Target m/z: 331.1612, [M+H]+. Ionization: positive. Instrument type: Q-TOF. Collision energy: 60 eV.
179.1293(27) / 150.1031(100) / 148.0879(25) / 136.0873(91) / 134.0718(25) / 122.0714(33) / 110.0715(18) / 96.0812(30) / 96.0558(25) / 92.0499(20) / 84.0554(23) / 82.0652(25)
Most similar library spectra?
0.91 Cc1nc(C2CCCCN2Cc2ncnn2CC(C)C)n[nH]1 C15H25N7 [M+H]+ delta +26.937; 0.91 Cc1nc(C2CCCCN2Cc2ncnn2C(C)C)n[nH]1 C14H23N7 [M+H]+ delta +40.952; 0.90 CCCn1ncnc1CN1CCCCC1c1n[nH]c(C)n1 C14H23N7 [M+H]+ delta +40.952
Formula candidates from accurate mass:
C9H18F4N8O (-0.1 ppm), C12H17F3N8 (+3.3 ppm), C11H27N2O7P (-5.0 ppm), C12H25F2N2O4P (+5.8 ppm); 45 CHNOPSFCl formulas within 10 ppm
Empirical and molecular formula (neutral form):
C12H17F3N8
Exercise: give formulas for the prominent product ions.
179.1293 C9H15N4+; 150.1031 C8H12N3+; 136.0873 C7H10N3+; 122.0714 C6H8N3+; 96.0812 C6H10N+
Anyone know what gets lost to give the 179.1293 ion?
C3H3F3N4
Canonical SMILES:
Cc1nc(C2CCCCN2Cc2nnnn2CC(F)(F)F)n[nH]1
